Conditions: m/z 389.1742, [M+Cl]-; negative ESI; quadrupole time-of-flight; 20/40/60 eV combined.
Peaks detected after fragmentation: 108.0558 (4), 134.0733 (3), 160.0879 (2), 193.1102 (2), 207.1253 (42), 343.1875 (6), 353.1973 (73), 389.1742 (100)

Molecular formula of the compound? C20H26N4O2. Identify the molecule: 3-(2-methylphenyl)-N-[(3S,4S)-3-[(2-methylpyrimidin-4-yl)amino]oxan-4-yl]propanamide. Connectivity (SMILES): Cc1nccc(NC2COCCC2NC(=O)CCc2ccccc2C)n1.
